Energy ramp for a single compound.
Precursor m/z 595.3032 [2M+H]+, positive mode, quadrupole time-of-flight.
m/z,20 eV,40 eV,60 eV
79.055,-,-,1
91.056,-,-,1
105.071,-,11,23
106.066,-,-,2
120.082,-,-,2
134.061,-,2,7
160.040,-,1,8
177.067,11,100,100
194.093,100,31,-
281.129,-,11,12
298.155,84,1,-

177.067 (C9H9N2O2+) becomes the base peak at high energy, while 194.093 (C9H12N3O2+) holds that role at low energy.
Which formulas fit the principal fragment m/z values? 298.155 C17H20N3O2+; 281.129 C17H17N2O2+; 194.093 C9H12N3O2+; 177.067 C9H9N2O2+; 105.071 C8H9+
Which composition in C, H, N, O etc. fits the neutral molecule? C17H19N3O2
What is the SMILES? CC(NC(=O)NCc1cccc(C(N)=O)c1)c1ccccc1
